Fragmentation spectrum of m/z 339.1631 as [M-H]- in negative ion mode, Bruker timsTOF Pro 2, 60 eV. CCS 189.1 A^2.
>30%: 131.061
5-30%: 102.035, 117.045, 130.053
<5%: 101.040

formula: C19H21FN4O
precursor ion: C19H20FN4O-
fragments: 131.061 C8H7N2-, 130.053 C8H6N2-, 117.045 C7H5N2-
rdbe: 11
smiles: c1cccc2c(CC(=O)NCc3ccc(CN(C)C)c(F)c3)n[nH]c12
